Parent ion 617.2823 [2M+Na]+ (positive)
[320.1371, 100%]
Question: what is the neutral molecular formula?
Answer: C17H19N3O2
Question: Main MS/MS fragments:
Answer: 320.1371 C17H19N3NaO2+
Question: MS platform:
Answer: Bruker timsTOF Pro 2
Question: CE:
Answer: 20/40/60 eV combined
